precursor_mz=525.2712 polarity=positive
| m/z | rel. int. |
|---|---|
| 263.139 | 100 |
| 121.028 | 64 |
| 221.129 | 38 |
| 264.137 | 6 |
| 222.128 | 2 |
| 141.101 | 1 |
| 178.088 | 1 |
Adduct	[2M+H]+
Formula	C14H18N2O3
Fragments	263.139 C14H19N2O3+, 221.129 C12H17N2O2+, 121.028 C7H5O2+
Smiles	CC(=O)N1CCCN(C(=O)c2cccc(O)c2)CC1
Instrument	Bruker timsTOF Pro 2
Collision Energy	40 eV
Ccs	213.1
